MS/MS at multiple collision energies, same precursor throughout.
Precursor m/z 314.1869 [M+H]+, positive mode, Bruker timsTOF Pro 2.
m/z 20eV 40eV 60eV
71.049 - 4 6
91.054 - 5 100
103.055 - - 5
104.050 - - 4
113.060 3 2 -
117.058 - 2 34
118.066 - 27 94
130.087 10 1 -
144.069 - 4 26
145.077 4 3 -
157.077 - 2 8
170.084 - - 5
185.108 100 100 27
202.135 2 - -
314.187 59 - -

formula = C18H23N3O2
smiles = CCC(NC(=O)CC1CCCO1)c1nc(-c2ccccc2)c[nH]1
